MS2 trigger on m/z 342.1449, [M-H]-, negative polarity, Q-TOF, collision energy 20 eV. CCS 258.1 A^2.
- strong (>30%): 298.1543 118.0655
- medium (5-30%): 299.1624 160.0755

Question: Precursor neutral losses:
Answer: CO2 (carbon dioxide) to 298.1543
Question: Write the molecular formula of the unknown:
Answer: C18H21N3O4
Question: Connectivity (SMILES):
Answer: CCCc1noc(CCCC(=O)N2CC(C(=O)O)c3ccccc32)n1
